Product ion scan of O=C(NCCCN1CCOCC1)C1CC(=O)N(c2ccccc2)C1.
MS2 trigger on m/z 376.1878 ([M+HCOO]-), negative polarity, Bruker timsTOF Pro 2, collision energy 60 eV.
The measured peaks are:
pk 98.024 361 (C4H4NO2-)
pk 110.061 95 (C6H8NO-)
pk 139.087 40 (C7H11N2O-)
pk 167.120 324 (C9H15N2O-)
pk 179.119 191 (C10H15N2O-)
pk 197.129 352 (C10H17N2O2-)
pk 225.124 1000 (C11H17N2O3-)
pk 226.122 40
Collision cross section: 195.6
